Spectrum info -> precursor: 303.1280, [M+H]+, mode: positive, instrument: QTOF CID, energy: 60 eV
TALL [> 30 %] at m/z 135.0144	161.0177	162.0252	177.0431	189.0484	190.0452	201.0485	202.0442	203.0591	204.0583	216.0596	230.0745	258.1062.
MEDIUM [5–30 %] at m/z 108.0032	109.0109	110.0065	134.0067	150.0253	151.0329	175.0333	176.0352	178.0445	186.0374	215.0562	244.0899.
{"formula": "C15H18N4OS", "groups": "amide; aniline nitrogen; piperidine; thiophene; pyrimidine", "smiles": "CC1CCN(c2cc(-c3cccs3)ncn2)C(C(N)=O)C1"}
